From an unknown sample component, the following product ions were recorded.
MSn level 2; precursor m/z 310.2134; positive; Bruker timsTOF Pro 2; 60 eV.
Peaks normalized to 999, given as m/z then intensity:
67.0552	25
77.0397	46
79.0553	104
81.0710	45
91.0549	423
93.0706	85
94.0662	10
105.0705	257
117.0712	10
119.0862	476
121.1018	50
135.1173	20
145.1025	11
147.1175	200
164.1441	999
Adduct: [M+H]+
Neutral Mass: 309.2052
Precursor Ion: C16H28N3O3+
Fragments: 164.1441 C11H18N+; 147.1175 C11H15+; 121.1018 C9H13+; 119.0862 C9H11+; 105.0705 C8H9+; 93.0706 C7H9+; 81.0710 C6H9+; 79.0553 C6H7+
Formula: C16H27N3O3
Rdbe: 5
Groups: alcohol; primary amine; urea
Smiles: NC1(CNC(=O)NC2COCC2O)C2CC3CC(C2)CC1C3
Name: rac-1-[(2-aminoadamantan-2-yl)methyl]-3-[(3R,4S)-4-hydroxyoxolan-3-yl]urea
